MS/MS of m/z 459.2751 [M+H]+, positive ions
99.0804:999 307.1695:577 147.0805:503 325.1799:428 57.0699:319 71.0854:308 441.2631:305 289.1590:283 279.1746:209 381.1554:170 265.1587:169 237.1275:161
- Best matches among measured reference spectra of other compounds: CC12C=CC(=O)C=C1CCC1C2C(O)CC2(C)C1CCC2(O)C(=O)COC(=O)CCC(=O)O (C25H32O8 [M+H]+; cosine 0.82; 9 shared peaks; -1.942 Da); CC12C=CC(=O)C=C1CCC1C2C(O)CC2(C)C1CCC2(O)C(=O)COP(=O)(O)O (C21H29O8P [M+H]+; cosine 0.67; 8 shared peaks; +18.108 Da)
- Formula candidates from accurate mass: C27H38O6 (+2.1 ppm), C21H39FN6S2 (+3.6 ppm), C22H44F2O3S2 (-4.7 ppm); 55 CHNOPSFCl formulas within 5 ppm
- Give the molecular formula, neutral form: C27H38O6
- Can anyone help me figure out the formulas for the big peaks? 441.2631 C27H37O5+, 325.1799 C21H25O3+, 307.1695 C21H23O2+, 289.1590 C21H21O+, 147.0805 C10H11O+, 99.0804 C6H11O+, 71.0854 C5H11+, 57.0699 C4H9+
- Mass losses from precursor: H2O (water) to 441.2631
- Deduced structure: CC(C)(C)CC(=O)OCC(=O)C1(O)CCC2C3CCC4=CC(=O)C=CC4(C)C3C(O)CC21C
- Identity: prednisolone tebutate
- Which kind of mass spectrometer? Orbitrap ID-X
- Energy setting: 20% (normalized)
